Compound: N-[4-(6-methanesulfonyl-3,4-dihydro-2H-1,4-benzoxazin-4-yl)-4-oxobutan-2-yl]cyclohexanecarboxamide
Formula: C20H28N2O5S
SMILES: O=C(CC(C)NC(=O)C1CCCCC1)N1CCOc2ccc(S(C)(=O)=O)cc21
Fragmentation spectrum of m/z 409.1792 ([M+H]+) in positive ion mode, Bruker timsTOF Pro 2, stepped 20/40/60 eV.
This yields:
TALL, >30% | 196.1349 [C11H18NO2+]
MEDIUM, 5-30% | 83.0860 [C6H11+], 86.0605 [C4H8NO+], 128.1075 [C7H14NO+], 154.1235 [C9H16NO+]
SHORT, <5% | 111.0809 [C7H11O+]
